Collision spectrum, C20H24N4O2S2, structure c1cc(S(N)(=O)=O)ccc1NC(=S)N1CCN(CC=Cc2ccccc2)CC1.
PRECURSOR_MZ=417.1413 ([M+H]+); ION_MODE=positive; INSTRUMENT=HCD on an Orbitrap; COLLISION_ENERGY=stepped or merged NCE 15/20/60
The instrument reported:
# m/z;intensidade
91.054;6
115.054;19
117.070;100
203.154;45
417.143;3
